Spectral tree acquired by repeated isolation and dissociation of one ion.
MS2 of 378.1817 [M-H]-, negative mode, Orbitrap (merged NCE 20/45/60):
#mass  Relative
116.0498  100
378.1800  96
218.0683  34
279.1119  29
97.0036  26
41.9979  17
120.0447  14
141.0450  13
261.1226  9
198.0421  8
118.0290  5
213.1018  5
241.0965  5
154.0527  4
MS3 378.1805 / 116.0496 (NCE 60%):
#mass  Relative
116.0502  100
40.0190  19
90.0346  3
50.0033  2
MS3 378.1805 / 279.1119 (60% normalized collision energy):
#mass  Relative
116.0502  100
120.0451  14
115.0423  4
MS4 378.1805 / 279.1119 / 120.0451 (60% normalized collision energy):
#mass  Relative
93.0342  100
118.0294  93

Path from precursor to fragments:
C22H24N3O3-, minus C14H18N2O3 gives C8H6N-
Formula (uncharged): C22H25N3O3. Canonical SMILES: c12ccccc1cc(C(=O)NC(C(=O)NCc1ccc(OC)cc1)C(C)C)[nH]2. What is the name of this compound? EiM08-08769.
